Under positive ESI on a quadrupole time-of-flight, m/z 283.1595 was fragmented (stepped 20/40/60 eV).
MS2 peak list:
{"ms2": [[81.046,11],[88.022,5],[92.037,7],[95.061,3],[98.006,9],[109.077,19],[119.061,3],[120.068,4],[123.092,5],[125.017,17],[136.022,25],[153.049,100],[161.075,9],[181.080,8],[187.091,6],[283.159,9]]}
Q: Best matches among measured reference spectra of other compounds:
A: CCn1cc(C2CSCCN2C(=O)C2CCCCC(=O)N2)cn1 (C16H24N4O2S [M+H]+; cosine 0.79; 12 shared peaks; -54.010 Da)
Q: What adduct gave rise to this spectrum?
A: [M+H]+
Q: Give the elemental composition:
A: C13H22N4OS
Q: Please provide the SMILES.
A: CCn1cc(C2CSCCN2CC(=O)N(C)C)cn1
